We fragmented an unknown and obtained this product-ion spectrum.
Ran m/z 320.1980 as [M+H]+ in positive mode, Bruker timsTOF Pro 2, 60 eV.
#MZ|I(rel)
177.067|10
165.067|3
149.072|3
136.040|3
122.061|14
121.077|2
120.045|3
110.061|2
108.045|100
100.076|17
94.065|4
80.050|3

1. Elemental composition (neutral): C17H25N3O3
2. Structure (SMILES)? Cn1c(C(=O)N2CCCC(CN3CCOCC3)C2)cccc1=O
